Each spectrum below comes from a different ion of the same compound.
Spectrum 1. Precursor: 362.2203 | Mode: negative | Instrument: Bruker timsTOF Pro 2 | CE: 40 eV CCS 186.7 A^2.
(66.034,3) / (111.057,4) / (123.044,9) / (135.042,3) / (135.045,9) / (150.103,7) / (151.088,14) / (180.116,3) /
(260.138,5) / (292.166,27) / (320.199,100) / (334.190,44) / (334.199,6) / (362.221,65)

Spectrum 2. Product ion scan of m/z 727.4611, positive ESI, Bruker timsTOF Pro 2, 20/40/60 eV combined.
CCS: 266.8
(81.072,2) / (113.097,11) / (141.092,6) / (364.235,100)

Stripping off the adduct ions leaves 363.2276 from 362.2203 as [M-H]-; 363.2269 from 727.4611 as [2M+H]+.
Q: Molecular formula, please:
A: C18H29N5O3
Q: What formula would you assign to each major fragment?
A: from the [2M+H]+ precursor, 364.235 C18H30N5O3+, 141.092 C8H13O2+, 113.097 C7H13O+
Q: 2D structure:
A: COCCC1(C(=O)N2CCC(N(C)Cc3cc(=O)[nH]c(N)n3)C2)CCC1
